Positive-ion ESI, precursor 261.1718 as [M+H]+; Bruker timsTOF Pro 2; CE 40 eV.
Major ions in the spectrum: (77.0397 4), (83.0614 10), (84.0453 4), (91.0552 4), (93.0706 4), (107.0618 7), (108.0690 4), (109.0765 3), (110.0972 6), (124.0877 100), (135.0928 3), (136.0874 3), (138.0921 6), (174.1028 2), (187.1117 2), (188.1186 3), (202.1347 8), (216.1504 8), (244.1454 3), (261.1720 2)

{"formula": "C14H20N4O", "name": "6-cyclopropyl-5-[(2,6-dimethylpyrimidin-4-yl)amino]piperidin-2-one", "smiles": "Cc1cc(NC2CCC(=O)NC2C2CC2)nc(C)n1"}
